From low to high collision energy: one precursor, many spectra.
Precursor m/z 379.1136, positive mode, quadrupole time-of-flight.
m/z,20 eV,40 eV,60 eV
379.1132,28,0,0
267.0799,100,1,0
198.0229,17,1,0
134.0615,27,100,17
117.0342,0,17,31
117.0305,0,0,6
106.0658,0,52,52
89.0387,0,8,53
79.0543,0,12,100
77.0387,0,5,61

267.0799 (C12H15N2O3S+) dominates at low energy and 79.0543 (C6H7+) at high energy.
What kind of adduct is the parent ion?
[M+H]+
Can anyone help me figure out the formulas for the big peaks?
267.0799 C12H15N2O3S+; 89.0387 C7H5+; 79.0543 C6H7+; 77.0387 C6H5+
Composition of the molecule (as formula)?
C18H19FN2O4S
Deduced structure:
Cc1cc(C(N)=O)cc(S(=O)(=O)N2CCC(Oc3ccccc3F)C2)c1
